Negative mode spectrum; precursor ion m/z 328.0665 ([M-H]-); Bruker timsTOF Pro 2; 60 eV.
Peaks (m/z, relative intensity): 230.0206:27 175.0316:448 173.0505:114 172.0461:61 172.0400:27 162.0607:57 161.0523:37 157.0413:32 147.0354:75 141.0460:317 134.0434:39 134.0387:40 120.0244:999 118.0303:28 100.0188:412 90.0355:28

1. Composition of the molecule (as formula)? C17H13ClFN3O
2. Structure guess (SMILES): Cc1c(NC(=O)c2cccc(Cl)c2)cnn1-c1ccccc1F
